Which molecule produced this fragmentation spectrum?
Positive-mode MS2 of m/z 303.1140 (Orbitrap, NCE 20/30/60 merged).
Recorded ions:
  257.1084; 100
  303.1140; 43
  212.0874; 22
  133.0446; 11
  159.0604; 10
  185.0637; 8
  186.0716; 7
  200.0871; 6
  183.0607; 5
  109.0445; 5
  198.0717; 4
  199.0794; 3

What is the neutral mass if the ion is [M+H]+? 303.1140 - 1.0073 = 302.1067 Da.
Accurate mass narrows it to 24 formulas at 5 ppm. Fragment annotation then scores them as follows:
C16H15FN2O3 +0.2 ppm, 100%
C7H17F2N6O3P -0.2 ppm, 93%
C10H16FN6O2P +3.6 ppm, 94%
Fragment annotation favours C16H15FN2O3, with a +0.2 ppm error and RDBE of 10.
Reading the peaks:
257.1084 C15H14FN2O+, loss of formic acid (or H2O + CO) (CH2O2)
133.0446 C9H6F+, loss of C7H10N2O3
109.0445 C7H6F+, loss of C9H10N2O3; fluorobenzyl
Explained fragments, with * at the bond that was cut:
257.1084 *c1cc(C(=O)NCCCc2cccc(F)c2)ccn1
109.0445 *Cc1cccc(F)c1
Compound: C(CNC(=O)c1ccnc(C(=O)O)c1)Cc1cccc(F)c1; Formula: C16H15FN2O3
